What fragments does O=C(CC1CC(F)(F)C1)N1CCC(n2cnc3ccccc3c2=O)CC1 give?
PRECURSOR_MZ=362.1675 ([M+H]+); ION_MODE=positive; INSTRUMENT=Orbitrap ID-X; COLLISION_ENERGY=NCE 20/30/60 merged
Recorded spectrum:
High [over 30%]:
196.1131 147.0550 84.0804
Mid [5 to 30%]:
362.1669 216.1194 67.0539 56.0492 55.0540
